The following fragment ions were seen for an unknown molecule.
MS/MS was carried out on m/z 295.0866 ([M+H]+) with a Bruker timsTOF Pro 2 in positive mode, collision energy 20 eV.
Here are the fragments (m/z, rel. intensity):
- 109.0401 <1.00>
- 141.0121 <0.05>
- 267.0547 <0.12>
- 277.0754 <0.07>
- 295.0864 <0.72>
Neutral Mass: 294.0787
Neutral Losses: H2O (water) to 277.0754, C2H4 (ethylene) to 267.0547
Formula: C12H14N4O3S
Smiles: CCOC(=O)c1sc(NC(=O)c2ccn(C)n2)nc1C
